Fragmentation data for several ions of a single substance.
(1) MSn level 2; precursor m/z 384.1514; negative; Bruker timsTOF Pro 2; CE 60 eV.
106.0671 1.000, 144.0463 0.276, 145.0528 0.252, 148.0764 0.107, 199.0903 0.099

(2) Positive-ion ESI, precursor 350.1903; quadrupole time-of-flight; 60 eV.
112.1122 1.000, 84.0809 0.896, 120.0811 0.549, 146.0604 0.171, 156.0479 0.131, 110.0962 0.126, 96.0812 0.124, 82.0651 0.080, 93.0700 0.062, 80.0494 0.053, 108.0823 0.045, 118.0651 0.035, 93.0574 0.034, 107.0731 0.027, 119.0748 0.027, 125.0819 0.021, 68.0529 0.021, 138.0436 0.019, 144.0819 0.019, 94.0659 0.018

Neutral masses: 349.1820 from 384.1514 as [M+Cl]-; 349.1830 from 350.1903 as [M+H]+.
- Neutral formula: C18H27N3O2S
- Fragment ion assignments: from the [M+H]+ precursor, 156.0479 C7H10NOS+, 146.0604 C9H8NO+, 120.0811 C8H10N+, 112.1122 C7H14N+, 84.0809 C5H10N+
- Enter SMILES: C(=O)(CSCC(=O)NC1CCCN(CC)C1)Nc1ccc(C)cc1
